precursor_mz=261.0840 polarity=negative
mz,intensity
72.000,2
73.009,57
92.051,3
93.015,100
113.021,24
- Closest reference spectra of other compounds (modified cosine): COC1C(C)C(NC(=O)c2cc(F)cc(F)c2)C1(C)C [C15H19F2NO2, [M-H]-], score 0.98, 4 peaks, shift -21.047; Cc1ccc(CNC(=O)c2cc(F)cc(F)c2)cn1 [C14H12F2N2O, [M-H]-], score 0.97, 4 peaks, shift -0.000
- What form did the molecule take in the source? [M-H]-
- From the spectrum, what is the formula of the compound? C14H12F2N2O
- Assign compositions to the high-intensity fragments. 113.021 C6H3F2-; 92.051 C6H6N-; 73.009 C6H-
- What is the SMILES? Cc1ccc(CNC(=O)c2ccc(F)c(F)c2)cn1
- MS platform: Bruker timsTOF Pro 2
- CE: 60 eV
- Collision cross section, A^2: 159.7
